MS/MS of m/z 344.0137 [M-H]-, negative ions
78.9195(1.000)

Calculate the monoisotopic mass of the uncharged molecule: 345.0212
Deduce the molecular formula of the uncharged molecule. C13H16BrNO5
Give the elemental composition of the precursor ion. C13H15BrNO5-
Assign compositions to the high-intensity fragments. 78.9195 Br-
Do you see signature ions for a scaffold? 78.9195 = bromide
Best-matching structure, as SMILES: O=C(O)CCN(CC1CCCO1)C(=O)c1ccc(Br)o1
Instrument: Bruker timsTOF Pro 2
Which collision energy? 60 eV
CCS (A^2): 174.9
